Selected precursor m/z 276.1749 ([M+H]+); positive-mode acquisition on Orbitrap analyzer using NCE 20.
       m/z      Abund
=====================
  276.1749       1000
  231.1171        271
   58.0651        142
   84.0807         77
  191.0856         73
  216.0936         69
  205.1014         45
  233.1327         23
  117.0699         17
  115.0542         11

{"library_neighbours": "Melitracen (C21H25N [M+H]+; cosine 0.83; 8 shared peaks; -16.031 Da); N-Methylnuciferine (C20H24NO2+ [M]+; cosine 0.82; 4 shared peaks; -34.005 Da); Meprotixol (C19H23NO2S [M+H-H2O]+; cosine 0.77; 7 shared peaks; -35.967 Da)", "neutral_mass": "275.1674", "formula": "C20H21N", "class": "Benzenoids / Dibenzocycloheptenes", "smiles": "CN(C)CCC=C1c2ccccc2C=Cc2ccccc21", "name": "cyclobenzaprine"}
